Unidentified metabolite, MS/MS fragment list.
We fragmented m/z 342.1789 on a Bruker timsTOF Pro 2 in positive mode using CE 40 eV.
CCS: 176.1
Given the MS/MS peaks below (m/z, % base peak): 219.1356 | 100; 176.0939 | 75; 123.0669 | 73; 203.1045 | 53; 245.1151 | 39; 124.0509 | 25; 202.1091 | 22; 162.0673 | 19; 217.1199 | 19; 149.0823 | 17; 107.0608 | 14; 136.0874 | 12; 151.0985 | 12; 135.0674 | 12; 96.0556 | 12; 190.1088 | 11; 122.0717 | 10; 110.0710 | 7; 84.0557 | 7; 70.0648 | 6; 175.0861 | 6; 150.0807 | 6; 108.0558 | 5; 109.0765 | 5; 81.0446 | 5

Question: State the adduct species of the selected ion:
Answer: [M+H]+
Question: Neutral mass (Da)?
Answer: 341.1713
Question: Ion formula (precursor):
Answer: C15H20N9O+
Question: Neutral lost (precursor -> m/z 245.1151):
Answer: C4H7N3
Question: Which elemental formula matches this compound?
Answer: C15H19N9O
Question: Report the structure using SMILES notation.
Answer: Cc1nc2cncc(N3CCN(C(=O)Nc4cnn(C)c4)CC3)n2n1
Question: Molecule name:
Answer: N-(1-methyl-1H-pyrazol-4-yl)-4-{2-methyl-[1,2,4]triazolo[1,5-a]pyrazin-5-yl}piperazine-1-carboxamide
